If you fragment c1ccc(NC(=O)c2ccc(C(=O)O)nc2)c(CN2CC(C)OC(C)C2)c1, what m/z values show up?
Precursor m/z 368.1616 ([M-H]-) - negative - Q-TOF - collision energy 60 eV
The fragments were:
78.036: 100 <C5H4N->
131.035: 6
131.038: 23 <C8H5NO->
132.045: 6 <C8H6NO->
